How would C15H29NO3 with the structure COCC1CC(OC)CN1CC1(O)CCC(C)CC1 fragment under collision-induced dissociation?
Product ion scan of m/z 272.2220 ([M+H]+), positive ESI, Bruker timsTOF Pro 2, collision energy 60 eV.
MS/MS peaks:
m (5-30%): 91.055, 107.087, 134.097, 148.113
s (30-100%): 77.040, 79.056, 80.050, 81.071, 82.066, 94.066, 109.102, 120.082
CCS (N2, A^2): 163.2
